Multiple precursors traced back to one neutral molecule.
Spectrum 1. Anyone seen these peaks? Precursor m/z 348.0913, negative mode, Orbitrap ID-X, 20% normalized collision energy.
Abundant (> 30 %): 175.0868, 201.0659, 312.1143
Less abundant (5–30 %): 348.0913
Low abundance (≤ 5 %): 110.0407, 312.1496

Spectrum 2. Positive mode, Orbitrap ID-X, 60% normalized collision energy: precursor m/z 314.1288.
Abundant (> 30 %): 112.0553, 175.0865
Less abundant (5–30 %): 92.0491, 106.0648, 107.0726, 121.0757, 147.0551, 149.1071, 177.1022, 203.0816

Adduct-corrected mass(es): 313.1219 from 348.0913 as [M+Cl]-, 313.1215 from 314.1288 as [M+H]+.
Formula	C17H16FN3O2
Fragments	from the [M+H]+ precursor, 175.0865 C10H11N2O+; 147.0551 C8H7N2O+; 112.0553 C6H7FN+; 106.0648 C7H8N+; 92.0491 C6H6N+
Smiles	Fc1ccc(NC(=O)Nc2ccc3c(c2)CC(=O)N3CC)cc1
